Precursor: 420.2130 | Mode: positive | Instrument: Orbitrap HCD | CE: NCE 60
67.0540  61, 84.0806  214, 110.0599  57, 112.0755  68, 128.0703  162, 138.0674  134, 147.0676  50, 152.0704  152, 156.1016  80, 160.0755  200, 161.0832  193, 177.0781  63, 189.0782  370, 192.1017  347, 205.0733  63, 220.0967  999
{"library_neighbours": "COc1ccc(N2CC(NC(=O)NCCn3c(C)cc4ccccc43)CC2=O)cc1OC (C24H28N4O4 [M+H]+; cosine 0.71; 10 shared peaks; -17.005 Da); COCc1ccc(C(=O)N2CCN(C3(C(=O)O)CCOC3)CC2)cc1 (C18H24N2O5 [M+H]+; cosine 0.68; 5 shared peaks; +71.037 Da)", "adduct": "[M+H]+", "neutral_mass": "419.2056", "candidate_formulas": "C21H29N3O6 (+0.2 ppm), C18H33ClF3NO4 (+1.7 ppm), C15H35Cl2N5O4 (-2.1 ppm), C20H32F2NO4P (+4.8 ppm); 51 CHNOPSFCl formulas within 5 ppm", "formula": "C21H29N3O6", "precursor_ion": "C21H30N3O6+", "diagnostic_ions": "84.0806 = tetrahydropyridinium (piperidine type)", "smiles": "CCOC(=O)C1CCN(C(=O)NC2CC(=O)N(c3ccc(OC)c(OC)c3)C2)CC1"}
